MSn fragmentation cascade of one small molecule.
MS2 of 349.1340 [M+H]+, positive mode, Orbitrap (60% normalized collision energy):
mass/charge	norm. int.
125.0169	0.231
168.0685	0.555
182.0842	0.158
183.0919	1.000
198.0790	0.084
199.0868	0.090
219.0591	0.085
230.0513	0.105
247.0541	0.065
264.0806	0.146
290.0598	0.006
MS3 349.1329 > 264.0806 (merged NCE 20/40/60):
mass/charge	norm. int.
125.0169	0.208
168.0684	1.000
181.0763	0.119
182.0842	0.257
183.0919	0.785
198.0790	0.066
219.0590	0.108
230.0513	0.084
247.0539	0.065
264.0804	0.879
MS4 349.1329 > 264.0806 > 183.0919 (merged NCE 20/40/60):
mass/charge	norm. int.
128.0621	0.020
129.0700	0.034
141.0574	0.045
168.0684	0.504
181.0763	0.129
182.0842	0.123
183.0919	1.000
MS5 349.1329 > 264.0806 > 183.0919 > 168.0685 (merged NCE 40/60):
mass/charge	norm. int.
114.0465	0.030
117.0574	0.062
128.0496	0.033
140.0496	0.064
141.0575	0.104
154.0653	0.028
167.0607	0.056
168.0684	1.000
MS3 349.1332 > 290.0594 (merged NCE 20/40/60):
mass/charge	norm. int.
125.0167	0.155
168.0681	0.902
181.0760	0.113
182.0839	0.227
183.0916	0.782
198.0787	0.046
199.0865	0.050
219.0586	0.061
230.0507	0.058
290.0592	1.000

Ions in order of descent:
C16H21N4O3S+ -(C4H7NO)-> C12H14N3O2S+ -(H3NO2S)-> C12H11N2+ -(CH3)-> C11H8N2+
C16H21N4O3S+ -(C3H9N)-> C13H12N3O3S+
Q: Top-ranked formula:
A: C16H20N4O3S
Q: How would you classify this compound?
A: Organoheterocyclic compounds > Pyridines and derivatives > Pyridinesulfonamides
Q: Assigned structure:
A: O=C(NC(C)C)NS(=O)(=O)c1cnccc1Nc1cccc(C)c1
Q: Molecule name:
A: Torasemide
